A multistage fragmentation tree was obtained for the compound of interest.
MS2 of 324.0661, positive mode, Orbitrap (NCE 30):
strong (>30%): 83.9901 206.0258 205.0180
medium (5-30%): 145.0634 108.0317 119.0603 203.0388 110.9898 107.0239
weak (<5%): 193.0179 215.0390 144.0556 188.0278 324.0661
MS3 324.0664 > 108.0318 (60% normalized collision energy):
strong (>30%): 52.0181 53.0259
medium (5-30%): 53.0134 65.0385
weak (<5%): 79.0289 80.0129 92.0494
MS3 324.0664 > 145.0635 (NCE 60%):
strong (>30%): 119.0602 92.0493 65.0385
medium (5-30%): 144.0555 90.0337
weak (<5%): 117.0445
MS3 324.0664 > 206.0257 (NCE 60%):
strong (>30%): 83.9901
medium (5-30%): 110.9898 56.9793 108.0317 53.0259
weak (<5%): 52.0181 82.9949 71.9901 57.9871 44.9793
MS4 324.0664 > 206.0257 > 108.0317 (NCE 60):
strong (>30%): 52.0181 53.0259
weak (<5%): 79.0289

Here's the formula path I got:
C14H10N7OS+ -(C6H4N3)-> C8H6N4OS+
1. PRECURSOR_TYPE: [M+H]+
2. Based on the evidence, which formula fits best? C14H9N7OS
3. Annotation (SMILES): c1coc(-c2nn3c(Cn4nnc5ccccc54)nnc3s2)c1
